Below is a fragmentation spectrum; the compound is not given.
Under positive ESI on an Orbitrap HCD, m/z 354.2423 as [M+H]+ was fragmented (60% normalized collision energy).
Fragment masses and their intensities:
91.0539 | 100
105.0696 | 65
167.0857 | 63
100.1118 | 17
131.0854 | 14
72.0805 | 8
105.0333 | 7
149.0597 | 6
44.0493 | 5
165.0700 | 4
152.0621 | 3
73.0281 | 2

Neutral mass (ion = [M+H]+): 354.2423 - 1.0073 = 353.2350 Da.
With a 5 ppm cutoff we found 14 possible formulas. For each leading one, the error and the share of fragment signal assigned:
C18H32ClN5 +1.1 ppm, 71%
C23H31NO2 -1.3 ppm, 100%
C16H28FN7O +3.1 ppm, 75%
C16H31N7S -3.2 ppm, 71%
C20H32FNO3 -4.5 ppm, 76%
Given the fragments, C23H31NO2 is the most plausible formula (-1.3 ppm; RDBE 9).
Here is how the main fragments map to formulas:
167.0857 C13H11+, loss of C10H21NO2
165.0700 C13H9+, loss of C10H23NO2
131.0854 C10H11+, loss of C13H21NO2
100.1118 C6H14N+, loss of C17H18O2
72.0805 C4H10N+, loss of C19H22O2
44.0493 C2H6N+, loss of C21H26O2
Bond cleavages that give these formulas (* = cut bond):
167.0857 *C(*)(c1ccccc1)c1ccccc1
165.0700 *C(*)(c1ccccc1)c1ccccc1
100.1118 *CCN(CC)CC
72.0805 *N(CC)CC
To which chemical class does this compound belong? Diphenylmethanes
The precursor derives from proadifen (C23H31NO2), SMILES c1ccccc1C(CCC)(C(=O)OCCN(CC)CC)c1ccccc1.
